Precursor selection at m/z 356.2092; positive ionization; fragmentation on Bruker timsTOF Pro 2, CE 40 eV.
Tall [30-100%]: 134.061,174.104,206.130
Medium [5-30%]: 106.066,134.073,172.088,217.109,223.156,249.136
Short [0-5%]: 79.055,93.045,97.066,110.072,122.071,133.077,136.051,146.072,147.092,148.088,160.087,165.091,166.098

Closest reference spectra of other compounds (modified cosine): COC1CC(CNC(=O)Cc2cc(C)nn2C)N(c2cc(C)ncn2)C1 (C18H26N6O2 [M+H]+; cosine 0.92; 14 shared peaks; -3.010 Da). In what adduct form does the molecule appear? [M+H]+. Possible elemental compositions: C19H25N5O2 (+3.1 ppm), C14H26ClN9 (+5.5 ppm), C17H35Cl2NO2 (-7.2 ppm), C12H30FN7S2 (+8.8 ppm); 33 CHNOPSFCl formulas within 10 ppm. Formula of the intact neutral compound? C19H25N5O2. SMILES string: COC1CC(CNC(=O)Cc2ccncc2C)N(c2cc(C)ncn2)C1. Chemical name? N-{[(2S,4S)-4-methoxy-1-(6-methylpyrimidin-4-yl)pyrrolidin-2-yl]methyl}-2-(3-methylpyridin-4-yl)acetamide.
